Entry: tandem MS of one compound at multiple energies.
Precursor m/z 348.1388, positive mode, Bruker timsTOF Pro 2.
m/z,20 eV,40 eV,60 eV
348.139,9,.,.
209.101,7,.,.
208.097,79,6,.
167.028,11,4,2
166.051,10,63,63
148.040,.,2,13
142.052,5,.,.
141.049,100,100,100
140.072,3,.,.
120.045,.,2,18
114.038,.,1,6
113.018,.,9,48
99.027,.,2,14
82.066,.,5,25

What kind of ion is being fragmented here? [M+H]+. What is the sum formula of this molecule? C17H21N3O3S. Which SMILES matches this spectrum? Cc1[nH]c(C(=O)Nc2nc(C3CC3)cs2)c(C)c1C(=O)OC(C)C.
